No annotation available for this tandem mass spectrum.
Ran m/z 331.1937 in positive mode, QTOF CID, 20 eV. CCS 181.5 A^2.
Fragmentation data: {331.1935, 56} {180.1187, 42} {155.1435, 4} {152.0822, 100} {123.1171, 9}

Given [M+H]+, one obtains M = 331.1937 - 1.0073 = 330.1864 Da.
formula_candidates=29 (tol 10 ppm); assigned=C18H23FN4O; error=+2.5 ppm; rdbe=9
Formulas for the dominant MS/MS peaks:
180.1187 C11H15FN+, loss of C7H9N3O
152.0822 C7H10N3O+, loss of C11H14FN
Observed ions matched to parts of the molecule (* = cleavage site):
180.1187 *N1CCC(Cc2ccc(F)cc2)C1
152.0822 *C(=O)Nc1cc(CC)nn1C
Identified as N-(3-ethyl-1-methyl-1H-pyrazol-5-yl)-3-[(4-fluorophenyl)methyl]pyrrolidine-1-carboxamide (C18H23FN4O); SMILES: C1C(Cc2ccc(F)cc2)CCN1C(=O)Nc1cc(CC)nn1C
